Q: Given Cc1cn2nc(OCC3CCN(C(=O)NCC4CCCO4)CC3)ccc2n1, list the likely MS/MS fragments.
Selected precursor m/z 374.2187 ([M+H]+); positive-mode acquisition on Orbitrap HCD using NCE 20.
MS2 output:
+++ (> 30 %): 98.0964 150.0662 225.1599
++ (5–30 %): 132.0807 133.0886 374.2186
+ (≤ 5 %): 148.0755
